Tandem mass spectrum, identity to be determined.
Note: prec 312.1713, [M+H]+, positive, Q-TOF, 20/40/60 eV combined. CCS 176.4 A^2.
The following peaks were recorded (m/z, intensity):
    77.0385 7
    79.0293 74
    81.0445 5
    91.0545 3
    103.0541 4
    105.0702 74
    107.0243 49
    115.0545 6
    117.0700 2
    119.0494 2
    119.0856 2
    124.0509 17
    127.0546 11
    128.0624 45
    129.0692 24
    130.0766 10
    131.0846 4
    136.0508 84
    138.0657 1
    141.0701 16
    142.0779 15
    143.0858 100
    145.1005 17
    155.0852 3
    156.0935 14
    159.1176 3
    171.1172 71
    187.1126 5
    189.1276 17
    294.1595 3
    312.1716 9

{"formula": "C18H21N3O2", "smiles": "Cc1ccc(C2OCCCC2CNC(=O)c2cnccn2)cc1", "name": "N-{[2-(4-methylphenyl)oxan-3-yl]methyl}pyrazine-2-carboxamide"}
